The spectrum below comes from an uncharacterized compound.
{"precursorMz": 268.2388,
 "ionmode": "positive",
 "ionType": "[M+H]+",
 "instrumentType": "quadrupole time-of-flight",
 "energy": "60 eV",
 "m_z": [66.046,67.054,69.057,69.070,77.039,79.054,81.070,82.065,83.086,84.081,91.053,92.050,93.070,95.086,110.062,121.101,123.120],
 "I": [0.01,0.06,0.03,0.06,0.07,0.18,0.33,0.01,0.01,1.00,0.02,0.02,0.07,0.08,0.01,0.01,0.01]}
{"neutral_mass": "267.2311", "fragments": "95.086 C7H11+; 93.070 C7H9+; 84.081 C5H10N+; 81.070 C6H9+; 79.054 C6H7+; 69.070 C5H9+; 67.054 C5H7+", "formula": "C15H29N3O", "groups": "secondary amine; urea; piperidine", "smiles": "CC1(C)CC(NC(=O)NC2CCCC2)CC(C)(C)N1"}
